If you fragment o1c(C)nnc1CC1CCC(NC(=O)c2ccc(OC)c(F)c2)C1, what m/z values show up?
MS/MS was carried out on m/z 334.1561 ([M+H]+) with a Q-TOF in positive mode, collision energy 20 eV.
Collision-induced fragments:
126.0919 (3) C7H12NO+
153.0352 (100) C8H6FO2+
165.1028 (18)
209.0725 (9)
334.1568 (56) C17H21FN3O3+
Collision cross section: 176.6
